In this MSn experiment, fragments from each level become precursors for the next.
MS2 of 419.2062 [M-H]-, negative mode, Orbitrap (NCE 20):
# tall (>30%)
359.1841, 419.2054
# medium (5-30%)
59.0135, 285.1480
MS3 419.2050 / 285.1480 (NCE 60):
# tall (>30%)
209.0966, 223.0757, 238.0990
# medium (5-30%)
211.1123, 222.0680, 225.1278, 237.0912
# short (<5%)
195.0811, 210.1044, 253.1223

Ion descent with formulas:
C23H31O7-, minus C5H10O4 gives C18H21O3-
formula: C23H32O7
smiles: COC(=O)C1(C)CCC(O)C2(C)c3c(O)cc(C(C)C)cc3C(O)C(OC(C)=O)C12
